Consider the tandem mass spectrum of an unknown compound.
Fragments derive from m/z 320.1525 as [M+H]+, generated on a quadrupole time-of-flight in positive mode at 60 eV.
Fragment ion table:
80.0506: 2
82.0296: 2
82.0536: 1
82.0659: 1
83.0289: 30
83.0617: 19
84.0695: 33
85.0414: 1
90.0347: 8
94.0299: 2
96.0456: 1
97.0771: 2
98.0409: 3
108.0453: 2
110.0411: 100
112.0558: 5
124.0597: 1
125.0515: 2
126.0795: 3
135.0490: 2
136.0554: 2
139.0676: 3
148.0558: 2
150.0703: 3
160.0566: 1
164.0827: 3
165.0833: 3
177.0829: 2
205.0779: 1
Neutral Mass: 319.1445
Precursor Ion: C15H19FN5O2+
Fragments: 110.0411 C6H5FN+, 84.0695 C4H8N2+, 83.0617 C4H7N2+
Formula: C15H18FN5O2
Rdbe: 9
Smiles: CC(=O)NC1(c2nc(C)no2)CCN(Cc2ccc(F)cn2)C1
